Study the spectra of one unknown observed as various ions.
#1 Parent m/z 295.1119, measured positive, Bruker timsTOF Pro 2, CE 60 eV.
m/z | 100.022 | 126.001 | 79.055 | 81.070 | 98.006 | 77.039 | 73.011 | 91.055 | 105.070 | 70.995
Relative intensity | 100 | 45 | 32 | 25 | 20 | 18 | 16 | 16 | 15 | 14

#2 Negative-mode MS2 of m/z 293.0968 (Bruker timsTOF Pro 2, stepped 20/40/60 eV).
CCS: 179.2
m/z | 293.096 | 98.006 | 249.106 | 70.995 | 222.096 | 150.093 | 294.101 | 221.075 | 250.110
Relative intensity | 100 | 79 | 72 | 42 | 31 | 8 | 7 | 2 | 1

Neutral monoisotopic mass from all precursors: 294.1046 from 295.1119 as [M+H]+; 294.1041 from 293.0968 as [M-H]-.
What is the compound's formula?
C14H18N2O3S
Peak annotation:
from the [M-H]- precursor, 249.106 C13H17N2OS-; 222.096 C12H16NOS-; 150.093 C9H12NO-; 98.006 C4H4NS-
Which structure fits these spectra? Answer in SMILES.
Cc1ncsc1C(=O)N1C(C(=O)O)CC2CCCCC21
Which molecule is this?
1-(4-methyl-1,3-thiazole-5-carbonyl)-octahydro-1H-indole-2-carboxylic acid
